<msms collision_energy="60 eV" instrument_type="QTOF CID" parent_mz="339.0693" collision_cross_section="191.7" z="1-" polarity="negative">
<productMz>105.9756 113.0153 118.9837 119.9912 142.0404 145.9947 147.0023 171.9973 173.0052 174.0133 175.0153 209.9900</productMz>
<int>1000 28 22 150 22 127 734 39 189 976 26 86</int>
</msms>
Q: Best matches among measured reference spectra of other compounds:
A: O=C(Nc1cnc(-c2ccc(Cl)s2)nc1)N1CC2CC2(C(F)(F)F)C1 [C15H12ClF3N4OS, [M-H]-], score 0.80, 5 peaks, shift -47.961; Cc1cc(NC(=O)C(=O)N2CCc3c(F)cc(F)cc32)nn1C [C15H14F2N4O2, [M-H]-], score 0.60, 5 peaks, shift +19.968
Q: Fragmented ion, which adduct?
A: [M-H]-
Q: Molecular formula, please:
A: C14H17ClN4O2S
Q: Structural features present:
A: alcohol; urea; thiophene; pyrimidine; aryl chloride
Q: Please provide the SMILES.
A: CC(NC(=O)Nc1cnc(-c2ccc(Cl)s2)nc1)C(C)(C)O
Q: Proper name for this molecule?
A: 1-[2-(5-chlorothiophen-2-yl)pyrimidin-5-yl]-3-[(2S)-3-hydroxy-3-methylbutan-2-yl]urea
